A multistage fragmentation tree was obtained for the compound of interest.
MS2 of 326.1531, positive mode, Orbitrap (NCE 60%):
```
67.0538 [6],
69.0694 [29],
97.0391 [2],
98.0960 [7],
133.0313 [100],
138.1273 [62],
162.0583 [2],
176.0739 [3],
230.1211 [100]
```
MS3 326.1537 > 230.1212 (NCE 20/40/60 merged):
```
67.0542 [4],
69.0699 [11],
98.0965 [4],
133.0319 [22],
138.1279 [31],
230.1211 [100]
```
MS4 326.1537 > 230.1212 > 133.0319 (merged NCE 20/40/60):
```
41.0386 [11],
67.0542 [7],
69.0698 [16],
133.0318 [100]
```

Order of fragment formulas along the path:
C15H24N3O3S+ -(C4H4N2O)-> C11H20NO2S+ -(C6H11N)-> C5H9O2S+
{"adduct": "[M+H]+", "formula": "C15H23N3O3S", "smiles": "C1CS(=O)(=O)CC1CN1CCC(COc2ncccn2)CC1"}
